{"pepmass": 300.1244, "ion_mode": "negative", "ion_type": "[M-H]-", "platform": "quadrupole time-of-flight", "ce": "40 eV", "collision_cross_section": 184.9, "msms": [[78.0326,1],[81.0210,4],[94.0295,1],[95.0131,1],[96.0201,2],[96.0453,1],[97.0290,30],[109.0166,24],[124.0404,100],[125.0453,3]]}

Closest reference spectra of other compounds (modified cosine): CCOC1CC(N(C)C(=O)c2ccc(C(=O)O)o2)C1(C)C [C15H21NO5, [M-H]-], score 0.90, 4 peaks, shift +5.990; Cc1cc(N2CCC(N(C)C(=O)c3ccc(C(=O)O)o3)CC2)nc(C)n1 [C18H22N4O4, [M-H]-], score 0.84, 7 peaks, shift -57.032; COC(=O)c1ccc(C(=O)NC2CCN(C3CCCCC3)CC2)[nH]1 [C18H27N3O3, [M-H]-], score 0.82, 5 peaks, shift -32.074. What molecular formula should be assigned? C17H19NO4. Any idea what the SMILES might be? Cc1ccc(CC(C)N(C)C(=O)c2ccc(C(=O)O)o2)cc1.
